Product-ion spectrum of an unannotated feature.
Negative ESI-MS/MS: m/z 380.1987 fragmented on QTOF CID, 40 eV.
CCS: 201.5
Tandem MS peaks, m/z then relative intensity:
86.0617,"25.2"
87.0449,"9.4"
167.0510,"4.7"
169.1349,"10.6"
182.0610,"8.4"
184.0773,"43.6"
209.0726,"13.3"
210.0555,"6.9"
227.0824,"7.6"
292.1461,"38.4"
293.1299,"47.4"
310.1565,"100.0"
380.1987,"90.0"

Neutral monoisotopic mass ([M-H]-): 380.1987 + 1.0073 = 381.2060 Da
51 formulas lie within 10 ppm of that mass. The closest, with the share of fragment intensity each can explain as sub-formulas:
C14H29ClFN7O2 +1.2 ppm, 93%
C22H27N3O3 +1.9 ppm, 100%
C16H28N7O2P +4.6 ppm, 96%
C15H24FN9O2 +6.0 ppm, 96%
Fragment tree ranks C22H27N3O3 first (+1.9 ppm, RDBE 11).
Top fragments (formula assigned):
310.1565 C18H20N3O2-, loss of C4H6O
293.1299 C18H17N2O2-, loss of C4H9NO
292.1461 C18H18N3O-, loss of C4H8O2
209.0726 C13H9N2O-, loss of C9H17NO2
184.0773 C12H10NO-, loss of C10H16N2O2
169.1349 C9H17N2O-, loss of C13H9NO2
86.0617 C4H8NO-, loss of C18H18N2O2
Assign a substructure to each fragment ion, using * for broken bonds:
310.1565 *NC1CCCN(C(=O)c2cc(-c3ccccc3)c(C)[nH]c2=O)C1
293.1299 *C1CCCN(C(=O)c2cc(-c3ccccc3)c(C)[nH]c2=O)C1
184.0773 *c1cc(-c2ccccc2)c(C)[nH]c1=O
169.1349 *N1CCCC(NC(=O)CCC)C1
Solution: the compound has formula C22H27N3O3 and SMILES CCCC(=O)NC1CCCN(C(=O)c2cc(-c3ccccc3)c(C)[nH]c2=O)C1.
